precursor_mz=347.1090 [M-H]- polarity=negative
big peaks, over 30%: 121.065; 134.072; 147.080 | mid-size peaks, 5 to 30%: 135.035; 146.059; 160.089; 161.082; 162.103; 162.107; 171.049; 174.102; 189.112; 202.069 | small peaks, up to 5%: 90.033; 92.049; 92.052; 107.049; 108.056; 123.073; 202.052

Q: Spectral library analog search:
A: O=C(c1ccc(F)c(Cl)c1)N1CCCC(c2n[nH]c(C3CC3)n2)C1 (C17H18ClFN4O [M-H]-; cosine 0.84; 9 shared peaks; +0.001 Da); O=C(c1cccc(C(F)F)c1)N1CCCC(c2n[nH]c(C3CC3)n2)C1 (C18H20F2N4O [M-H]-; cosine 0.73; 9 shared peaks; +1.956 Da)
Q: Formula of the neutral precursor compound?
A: C17H18ClFN4O
Q: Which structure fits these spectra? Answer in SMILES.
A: O=C(c1cc(F)cc(Cl)c1)N1CCCC(c2n[nH]c(C3CC3)n2)C1
Q: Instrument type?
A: Bruker timsTOF Pro 2
Q: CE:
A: 60 eV
Q: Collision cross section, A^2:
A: 182.3
